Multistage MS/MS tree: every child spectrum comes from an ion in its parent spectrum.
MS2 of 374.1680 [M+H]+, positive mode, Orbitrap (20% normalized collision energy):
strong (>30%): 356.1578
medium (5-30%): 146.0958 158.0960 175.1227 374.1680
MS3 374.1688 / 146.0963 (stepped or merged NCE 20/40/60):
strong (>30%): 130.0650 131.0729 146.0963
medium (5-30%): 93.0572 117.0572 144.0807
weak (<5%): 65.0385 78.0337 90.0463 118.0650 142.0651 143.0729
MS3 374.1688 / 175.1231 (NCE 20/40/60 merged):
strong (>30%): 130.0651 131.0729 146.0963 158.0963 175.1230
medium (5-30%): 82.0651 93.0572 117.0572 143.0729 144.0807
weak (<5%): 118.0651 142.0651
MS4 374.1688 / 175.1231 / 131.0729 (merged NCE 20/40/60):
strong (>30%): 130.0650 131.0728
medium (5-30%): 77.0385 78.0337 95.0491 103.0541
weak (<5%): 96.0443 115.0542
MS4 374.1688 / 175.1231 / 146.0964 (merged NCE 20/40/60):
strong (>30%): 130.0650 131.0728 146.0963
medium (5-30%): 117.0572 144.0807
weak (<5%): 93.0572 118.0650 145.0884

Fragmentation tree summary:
C17H23F3N3O3+, minus C7H11F3N2O3 gives C10H12N+
C17H23F3N3O3+, minus C6H8F3NO3 gives C11H15N2+, minus C2H6N gives C9H9N+
C17H23F3N3O3+, minus C6H8F3NO3 gives C11H15N2+, minus CH3N gives C10H12N+
1. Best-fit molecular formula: C17H22F3N3O3
2. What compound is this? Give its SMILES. CC(C)(NC(=O)C(F)(F)F)C(=O)N1CCC(O)(Cc2ccccn2)CC1
